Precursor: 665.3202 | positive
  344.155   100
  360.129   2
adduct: [2M+Na]+
formula: C17H21F2N3O
instrument: Bruker timsTOF Pro 2
collision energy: 20 eV
ccs: 244.9
